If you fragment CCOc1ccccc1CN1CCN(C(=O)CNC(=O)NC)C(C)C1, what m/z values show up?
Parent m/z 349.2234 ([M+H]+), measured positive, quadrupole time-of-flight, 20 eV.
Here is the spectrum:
91.055; 3.6 / 107.086; 2.5 / 135.081; 100.0 / 166.123; 2.3 /
221.129; 2.1 / 235.181; 12.7 / 249.124; 17.9 / 292.203; 47.5 /
318.182; 13.7 / 349.224; 52.2
CCS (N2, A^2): 182.5
